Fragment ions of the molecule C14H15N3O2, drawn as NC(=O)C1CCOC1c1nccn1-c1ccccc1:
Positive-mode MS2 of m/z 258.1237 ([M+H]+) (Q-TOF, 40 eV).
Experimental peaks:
> 30 %:
173.0712, 197.1074, 183.0915, 184.1000, 185.1074, 145.0762, 182.0840, 195.0916, 215.1184, 169.0762, 118.0652
5–30 %:
171.0558
CCS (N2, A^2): 153.3
